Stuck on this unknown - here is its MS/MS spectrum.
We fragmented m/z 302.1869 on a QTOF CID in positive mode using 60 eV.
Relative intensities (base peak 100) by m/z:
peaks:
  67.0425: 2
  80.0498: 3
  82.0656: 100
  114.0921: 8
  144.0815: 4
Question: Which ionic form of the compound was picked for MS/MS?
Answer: [M+H]+
Question: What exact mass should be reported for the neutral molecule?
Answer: 301.1790
Question: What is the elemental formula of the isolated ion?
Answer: C17H24N3O2+
Question: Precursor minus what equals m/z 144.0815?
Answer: C7H14N2O2
Question: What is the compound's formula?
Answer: C17H23N3O2
Question: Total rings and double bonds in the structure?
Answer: 8
Question: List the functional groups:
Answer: amide, methoxy, tertiary amine, benzene ring, indole, pyrrolidine
Question: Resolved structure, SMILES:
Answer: COC1CC(C(=O)NCCc2c[nH]c3ccccc23)N(C)C1
